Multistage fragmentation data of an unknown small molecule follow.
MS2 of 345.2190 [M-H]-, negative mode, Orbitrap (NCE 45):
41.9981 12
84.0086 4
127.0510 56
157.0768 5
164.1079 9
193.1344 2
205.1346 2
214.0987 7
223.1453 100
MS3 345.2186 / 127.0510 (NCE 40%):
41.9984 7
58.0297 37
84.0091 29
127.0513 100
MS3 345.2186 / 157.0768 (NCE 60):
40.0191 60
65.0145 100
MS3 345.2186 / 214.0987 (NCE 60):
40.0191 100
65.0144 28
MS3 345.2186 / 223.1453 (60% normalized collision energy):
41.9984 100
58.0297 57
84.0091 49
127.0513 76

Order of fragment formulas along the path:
C20H29N2O3-, minus C15H22O gives C5H7N2O2-
C20H29N2O3-, minus C10H20O3 gives C10H9N2-
C20H29N2O3-, minus C8H10O gives C12H19N2O2-
Give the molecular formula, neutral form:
C20H30N2O3
Structure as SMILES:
O=C(NC1COCC1NC(=O)C1CCC=CCC1)C1CCC=CCC1
